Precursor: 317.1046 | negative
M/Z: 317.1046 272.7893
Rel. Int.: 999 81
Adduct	[M-H]-
Formula	C18H14N4O2
Instrument	Orbitrap ID-X
Collision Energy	20% (normalized)
